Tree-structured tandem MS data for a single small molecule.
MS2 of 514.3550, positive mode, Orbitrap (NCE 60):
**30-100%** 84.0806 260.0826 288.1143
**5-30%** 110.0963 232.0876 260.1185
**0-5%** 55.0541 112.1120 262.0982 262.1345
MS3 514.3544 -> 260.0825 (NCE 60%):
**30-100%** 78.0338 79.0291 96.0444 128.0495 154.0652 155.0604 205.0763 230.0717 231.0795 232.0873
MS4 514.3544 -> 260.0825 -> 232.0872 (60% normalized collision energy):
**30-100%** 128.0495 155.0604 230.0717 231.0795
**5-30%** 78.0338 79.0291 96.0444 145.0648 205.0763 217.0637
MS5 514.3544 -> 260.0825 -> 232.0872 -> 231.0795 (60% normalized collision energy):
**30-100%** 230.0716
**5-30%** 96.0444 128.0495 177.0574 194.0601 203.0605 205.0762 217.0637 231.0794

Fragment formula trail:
C32H44N5O+ -(C16H34N2)-> C16H10N3O+ -(CO)-> C15H10N3+ -(H)-> C15H9N3+
What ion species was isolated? [M+H]+
What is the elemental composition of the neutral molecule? C32H43N5O
Give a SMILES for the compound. CC(C)CCN(CCC(C)C)C(=O)c1ccc2nc(-c3ccc(C#N)cc3)c(CCCN3CCCC3)n2c1
